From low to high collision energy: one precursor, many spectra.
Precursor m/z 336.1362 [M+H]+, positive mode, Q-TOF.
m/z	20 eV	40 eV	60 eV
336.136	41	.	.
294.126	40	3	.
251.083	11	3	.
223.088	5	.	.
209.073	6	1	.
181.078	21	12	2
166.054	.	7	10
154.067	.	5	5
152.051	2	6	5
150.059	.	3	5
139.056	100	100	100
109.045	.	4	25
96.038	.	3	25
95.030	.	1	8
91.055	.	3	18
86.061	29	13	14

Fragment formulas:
294.126 C14H17FN3O3+, 251.083 C12H12FN2O3+, 181.078 C9H10FN2O+, 139.056 C8H8FO+, 109.045 C7H6F+, 86.061 C4H8NO+
Determine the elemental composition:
C16H18FN3O4
Suggested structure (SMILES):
COc1ccc(Cc2noc(C3CN(C(C)=O)CCO3)n2)c(F)c1
